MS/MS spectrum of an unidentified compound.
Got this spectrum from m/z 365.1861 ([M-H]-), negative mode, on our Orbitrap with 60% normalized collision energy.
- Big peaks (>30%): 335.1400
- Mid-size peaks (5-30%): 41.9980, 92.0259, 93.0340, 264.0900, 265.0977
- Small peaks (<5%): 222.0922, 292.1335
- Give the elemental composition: C22H26N2O3
- Structure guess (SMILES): CCOc1ccc(C(=O)Nc2ccc3c(c2)N(C(=O)C(C)C)CCC3)cc1
